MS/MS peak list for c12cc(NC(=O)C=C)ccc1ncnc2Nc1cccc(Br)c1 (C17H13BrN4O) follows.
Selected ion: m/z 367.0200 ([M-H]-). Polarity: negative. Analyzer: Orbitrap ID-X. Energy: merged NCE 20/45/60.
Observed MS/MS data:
strong (>30%): 78.9186 [Br-] 367.0183 [C17H12BrN4O-]
medium (5-30%): 312.0005
weak (<5%): 233.0827 [C14H9N4-] 313.0083 [C14H10BrN4-] 338.9872 [C15H8BrN4O-] 365.0024
